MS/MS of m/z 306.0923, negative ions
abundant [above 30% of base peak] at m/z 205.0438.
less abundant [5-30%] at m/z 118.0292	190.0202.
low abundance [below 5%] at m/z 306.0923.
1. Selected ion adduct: [M-H]-
2. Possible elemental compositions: C14H14F5NO (+0.1 ppm), C14H17N3O3S (+1.7 ppm), C10H16F2N5O2P (-4.5 ppm), C12H14FN7S (-6.4 ppm); 45 CHNOPSFCl formulas within 10 ppm
3. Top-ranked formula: C14H17N3O3S
4. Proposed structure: COc1ccc(-c2csc(NC(=O)NC(C)CO)n2)cc1
5. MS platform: Bruker timsTOF Pro 2
6. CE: stepped 20/40/60 eV
7. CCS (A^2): 178.8
